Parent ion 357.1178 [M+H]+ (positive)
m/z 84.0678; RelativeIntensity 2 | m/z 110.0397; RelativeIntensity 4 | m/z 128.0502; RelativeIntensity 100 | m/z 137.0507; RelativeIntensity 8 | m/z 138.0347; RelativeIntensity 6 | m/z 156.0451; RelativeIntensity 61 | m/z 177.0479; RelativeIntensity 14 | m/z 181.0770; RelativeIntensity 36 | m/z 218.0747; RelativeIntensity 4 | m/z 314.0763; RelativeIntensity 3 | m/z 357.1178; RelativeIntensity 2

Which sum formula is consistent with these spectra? C18H17FN4OS
Anyone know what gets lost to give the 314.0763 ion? C2H5N
Structure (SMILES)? Cc1cc(F)cnc1C(=O)N1CCN(c2nsc3ccccc23)CC1
Instrument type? Orbitrap ID-X
Which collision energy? NCE 45%
